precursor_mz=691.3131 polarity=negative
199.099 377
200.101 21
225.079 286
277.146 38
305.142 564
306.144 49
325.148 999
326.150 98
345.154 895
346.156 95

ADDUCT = [2M-H]-
NEUTRAL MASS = 346.1605
FORMULA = C18H20F2N4O
FRAGMENTS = 277.146 C17H17N4-, 199.099 C11H11N4-
GROUPS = amide; benzene ring
SMILES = O=C(CC1CCCC1(F)F)Nc1cccc(-c2nc(C3CC3)n[nH]2)c1
INSTRUMENT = Bruker timsTOF Pro 2
COLLISION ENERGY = 60 eV
CCS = 263.6
